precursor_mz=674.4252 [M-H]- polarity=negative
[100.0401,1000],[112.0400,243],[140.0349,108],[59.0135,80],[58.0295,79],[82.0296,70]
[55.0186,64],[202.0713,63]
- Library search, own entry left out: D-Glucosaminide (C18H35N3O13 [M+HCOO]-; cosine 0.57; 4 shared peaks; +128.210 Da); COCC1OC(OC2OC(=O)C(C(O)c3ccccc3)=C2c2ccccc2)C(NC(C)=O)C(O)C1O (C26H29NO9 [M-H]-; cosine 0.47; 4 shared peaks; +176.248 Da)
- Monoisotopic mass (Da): 675.4346
- What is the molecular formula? C38H61NO9
- Which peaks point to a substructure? 59.0135 = acetate or sugar cross-ring ion
- Biosynthetic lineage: Terpenoids / Triterpenoids / Oleanane triterpenoids
- Connectivity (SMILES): CC(=O)NC1C(OC2CCC3(C)C(CCC4(C)C3CC=C3C5CC(C)(C)CCC5(C(=O)O)C(O)CC34C)C2(C)C)OC(CO)C(O)C1O
- Which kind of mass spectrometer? Orbitrap ID-X
- Energy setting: NCE 60
